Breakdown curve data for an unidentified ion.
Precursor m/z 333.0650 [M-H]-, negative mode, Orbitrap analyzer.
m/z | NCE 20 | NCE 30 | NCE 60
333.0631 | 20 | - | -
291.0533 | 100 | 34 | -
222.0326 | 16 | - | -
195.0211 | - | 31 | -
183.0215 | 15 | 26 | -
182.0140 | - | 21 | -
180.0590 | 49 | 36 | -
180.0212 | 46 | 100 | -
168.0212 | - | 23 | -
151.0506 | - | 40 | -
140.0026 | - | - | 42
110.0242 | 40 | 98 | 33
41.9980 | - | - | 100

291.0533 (C14H12ClN2O3-) dominates at low energy and 41.9980 (CNO-) at high energy.
1. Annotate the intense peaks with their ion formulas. 291.0533 C14H12ClN2O3-; 222.0326 C11H9ClNO2-; 195.0211 C10H8ClO2-; 183.0215 C9H8ClO2-; 182.0140 C9H7ClO2-; 180.0590 C10H11ClN-; 151.0506 C7H7N2O2-; 110.0242 C5H4NO2-
2. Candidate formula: C16H15ClN2O4
3. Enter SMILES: O=C(NCCN1Cc2cc(Cl)ccc2OCC1=O)c1ccoc1
